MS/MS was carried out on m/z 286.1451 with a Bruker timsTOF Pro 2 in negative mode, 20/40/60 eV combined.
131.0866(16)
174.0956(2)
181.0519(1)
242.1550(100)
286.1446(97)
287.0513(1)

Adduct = [M-H]-
Candidate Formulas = C17H21NO3 (+0.8 ppm), C12H24F3NOS (-2.4 ppm), C12H21F4NO2 (+5.3 ppm), C15H18FN5 (-7.8 ppm); 16 CHNOPSFCl formulas within 10 ppm
Formula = C17H21NO3
Precursor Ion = C17H20NO3-
Fragments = 242.1550 C16H20NO-; 131.0866 C10H11-
Smiles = O=C(O)C1CCCN(C(=O)C2(Cc3ccccc3)CC2)C1
